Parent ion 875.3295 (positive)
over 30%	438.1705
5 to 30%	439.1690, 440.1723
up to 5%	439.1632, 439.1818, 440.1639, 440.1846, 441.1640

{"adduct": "[2M+H]+", "neutral_mass": "437.1621", "formula": "C20H27N3O6S", "instrument": "Bruker timsTOF Pro 2", "collision_energy": "20 eV", "ccs": "274.6"}
